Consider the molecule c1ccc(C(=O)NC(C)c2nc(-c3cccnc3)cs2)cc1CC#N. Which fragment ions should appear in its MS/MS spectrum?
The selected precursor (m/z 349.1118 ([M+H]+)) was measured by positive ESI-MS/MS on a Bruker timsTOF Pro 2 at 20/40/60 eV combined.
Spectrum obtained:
m/z  intensità  assegnazione
104.0503  0.03  C7H6N+
116.0502  0.07  C8H6N+
136.0223  0.12
144.0458  0.19  C9H6NO+
163.0331  0.13  C8H7N2S+
189.0487  0.48  C10H9N2S+
190.0464  0.23
204.0595  0.03  C10H10N3S+
205.0671  0.02
349.1130  1.00  C19H17N4OS+
